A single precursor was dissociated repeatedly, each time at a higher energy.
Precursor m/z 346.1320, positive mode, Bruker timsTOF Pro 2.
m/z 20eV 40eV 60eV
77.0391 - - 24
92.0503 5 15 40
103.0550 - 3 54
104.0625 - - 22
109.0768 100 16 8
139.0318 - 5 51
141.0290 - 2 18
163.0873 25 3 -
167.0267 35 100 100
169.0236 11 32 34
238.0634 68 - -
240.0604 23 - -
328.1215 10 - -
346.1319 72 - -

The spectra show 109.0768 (C6H9N2+) as the strongest signal at low energy, with 167.0267 (C9H8ClO+) taking its place at high energy.
- What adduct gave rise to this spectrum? [M+H]+
- So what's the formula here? C18H20ClN3O2
- Compound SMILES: Cc1cc(Cl)c(C(=O)NCCC(=O)NCc2ccccn2)cc1C
- What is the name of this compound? 3-[(2-chloro-4,5-dimethylphenyl)formamido]-N-[(pyridin-2-yl)methyl]propanamide
